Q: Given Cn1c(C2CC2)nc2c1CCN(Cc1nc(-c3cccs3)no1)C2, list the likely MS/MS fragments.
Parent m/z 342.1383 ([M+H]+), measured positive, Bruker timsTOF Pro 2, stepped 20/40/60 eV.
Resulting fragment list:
masses = [342.1388, 190.1347, 176.1188, 163.1235, 161.1079, 149.1081, 137.0172, 134.0844, 133.0768];
heights = [73, 25, 2, 3, 7, 100, 7, 10, 5];
Ion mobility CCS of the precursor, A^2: 248.5
